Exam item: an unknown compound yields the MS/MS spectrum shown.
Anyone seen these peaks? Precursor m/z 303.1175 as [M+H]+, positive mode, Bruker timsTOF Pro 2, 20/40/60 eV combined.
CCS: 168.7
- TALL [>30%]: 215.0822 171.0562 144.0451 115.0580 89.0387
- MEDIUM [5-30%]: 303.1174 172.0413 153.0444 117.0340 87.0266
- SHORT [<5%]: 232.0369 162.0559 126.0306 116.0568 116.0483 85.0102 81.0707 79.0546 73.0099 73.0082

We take [M+H]+, so the intact neutral weighs 303.1175 - 1.0073 = 302.1102 Da.
Considering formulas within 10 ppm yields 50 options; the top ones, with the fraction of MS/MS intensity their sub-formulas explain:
C7H20FN6O2PS +4.0 ppm, 81%
C16H18N2O2S +4.4 ppm, 99%
C11H19ClN6S +7.2 ppm, 97%
C13H14N6O3 -8.3 ppm, 82%
Most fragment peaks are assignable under C16H18N2O2S, so it is kept (+4.4 ppm, RDBE 9).
Proposed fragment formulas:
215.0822 C12H11N2O2+, loss of C4H8S
171.0562 C10H7N2O+, loss of C6H12OS
144.0451 C9H6NO+, loss of C7H13NOS
115.0580 C6H11S+, loss of C10H8N2O2
87.0266 C4H7S+, loss of C12H12N2O2
Substructure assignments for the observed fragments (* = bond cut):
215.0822 *CCN(*)C(=O)c1cc2ccccc2c(=O)[nH]1
144.0451 *c1cc2ccccc2c(=O)[nH]1
115.0580 *CCSC(*)CCC
87.0266 *SC(*)CCC
Final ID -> CCCC1SCCN1C(=O)c1cc2ccccc2c(=O)[nH]1 | C16H18N2O2S
